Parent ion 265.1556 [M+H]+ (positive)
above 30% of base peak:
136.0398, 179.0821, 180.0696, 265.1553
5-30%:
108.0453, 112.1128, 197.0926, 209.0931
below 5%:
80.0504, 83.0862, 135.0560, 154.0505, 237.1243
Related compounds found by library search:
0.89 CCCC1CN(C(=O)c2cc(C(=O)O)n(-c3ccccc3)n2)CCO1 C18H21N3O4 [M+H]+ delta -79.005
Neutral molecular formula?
C14H20N2O3
Which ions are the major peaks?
209.0931 C10H13N2O3+; 179.0821 C9H11N2O2+; 136.0398 C7H6NO2+
Top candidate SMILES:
CC(C)C1CN(C(=O)c2ncoc2C2CC2)CCO1
MS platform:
Bruker timsTOF Pro 2
Energy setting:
20 eV
Collision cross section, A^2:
160.1
